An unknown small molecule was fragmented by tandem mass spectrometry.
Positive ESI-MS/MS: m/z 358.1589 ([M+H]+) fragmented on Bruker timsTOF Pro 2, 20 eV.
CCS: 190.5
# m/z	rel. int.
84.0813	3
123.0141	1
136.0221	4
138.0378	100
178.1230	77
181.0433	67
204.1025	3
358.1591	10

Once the [M+H]+ adduct is accounted for, M = 358.1589 - 1.0073 = 357.1516 Da.
Taking C19H23N3O2S from the 68 candidates at 10 ppm (+1.5 ppm error, RDBE 10).
Observed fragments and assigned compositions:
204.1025 C12H14NO2+, loss of C7H10N2S
181.0433 C8H9N2OS+, loss of C11H15NO
178.1230 C11H16NO+, loss of C8H8N2OS
138.0378 C7H8NS+, loss of C12H16N2O2
136.0221 C7H6NS+, loss of C12H18N2O2
84.0813 C5H10N+, loss of C14H14N2O2S; tetrahydropyridinium (piperidine type)
Fragment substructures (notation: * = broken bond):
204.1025 *C(=O)N1CCC(Oc2ccccc2)CC1
181.0433 *C(=O)NC(c1nccs1)C1CC1
178.1230 *N1CCC(Oc2ccccc2)CC1
138.0378 *C(c1nccs1)C1CC1
Result: N-[cyclopropyl(1,3-thiazol-2-yl)methyl]-4-phenoxypiperidine-1-carboxamide | C19H23N3O2S | O=C(NC(c1nccs1)C1CC1)N1CCC(Oc2ccccc2)CC1
A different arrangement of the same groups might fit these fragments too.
